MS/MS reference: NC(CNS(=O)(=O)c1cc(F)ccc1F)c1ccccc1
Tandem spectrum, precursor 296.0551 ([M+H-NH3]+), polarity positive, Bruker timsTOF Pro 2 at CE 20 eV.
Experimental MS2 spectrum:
```text
87.0448 (3)
91.0543 (3) "C7H7+"
118.0651 (100) "C8H8N+"
119.0734 (69) "C8H9N+"
134.0602 (5)
135.0656 (4)
141.0023 (6) "C6H5O2S+"
141.0153 (5)
141.0265 (6)
176.9825 (49) "C6H3F2O2S+"
296.0580 (17) "C14H12F2NO2S+"
```
Ion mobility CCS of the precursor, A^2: 170.5
